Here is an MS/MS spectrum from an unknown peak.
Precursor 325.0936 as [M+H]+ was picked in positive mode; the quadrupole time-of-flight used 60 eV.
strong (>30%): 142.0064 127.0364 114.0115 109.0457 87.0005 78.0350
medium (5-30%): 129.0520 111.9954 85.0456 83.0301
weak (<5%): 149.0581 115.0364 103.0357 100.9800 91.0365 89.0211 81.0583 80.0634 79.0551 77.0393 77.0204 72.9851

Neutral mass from [M+H]+: 325.0936 - 1.0073 = 324.0863 Da.
Elemental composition C13H16ClF3N2O2 (+3.3 ppm, RDBE 5), picked from 73 formulas within 10 ppm.
Product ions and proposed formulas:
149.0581 C7H8F3+, loss of C6H9ClN2O2
129.0520 C4H8F3O+, loss of C9H9ClN2O
127.0364 C4H6F3O+, loss of C9H11ClN2O
109.0457 C4H7F2O+, loss of C9H10ClFN2O
83.0301 C2H5F2O+, loss of C11H12ClFN2O
Pieces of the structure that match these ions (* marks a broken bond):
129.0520 *CC(*)C(O)C(F)(F)F
127.0364 *CC(*)C(O)C(F)(F)F
Identified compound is 1-[1-(4-chloro-1-methyl-1H-pyrrole-2-carbonyl)piperidin-2-yl]-2,2,2-trifluoroethan-1-ol; C13H16ClF3N2O2; Cn1cc(Cl)cc1C(=O)N1CCCCC1C(O)C(F)(F)F
